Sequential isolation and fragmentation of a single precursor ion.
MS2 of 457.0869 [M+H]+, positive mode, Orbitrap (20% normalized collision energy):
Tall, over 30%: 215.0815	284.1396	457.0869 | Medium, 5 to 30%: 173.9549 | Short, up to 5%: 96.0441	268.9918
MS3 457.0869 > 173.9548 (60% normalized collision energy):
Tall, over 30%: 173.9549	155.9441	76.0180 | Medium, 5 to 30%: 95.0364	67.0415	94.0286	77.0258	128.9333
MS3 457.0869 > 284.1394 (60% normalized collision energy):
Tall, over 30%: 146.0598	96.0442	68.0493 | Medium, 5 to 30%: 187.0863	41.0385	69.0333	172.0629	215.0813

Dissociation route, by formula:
C21H22BrN4O3+ -(C16H17N3O2)-> C5H5BrNO+
C21H22BrN4O3+ -(C5H4BrNO)-> C16H18N3O2+
Formula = C21H21BrN4O3
Smiles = COc1cccc(-c2cc(C(=O)N3CCC(Oc4ncccc4Br)C3)n(C)n2)c1
